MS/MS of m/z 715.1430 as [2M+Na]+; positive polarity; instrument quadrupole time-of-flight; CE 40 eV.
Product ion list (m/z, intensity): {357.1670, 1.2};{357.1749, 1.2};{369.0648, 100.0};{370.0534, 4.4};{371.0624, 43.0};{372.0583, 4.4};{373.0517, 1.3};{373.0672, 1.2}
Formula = C14H19ClN2O4S
Rdbe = 6
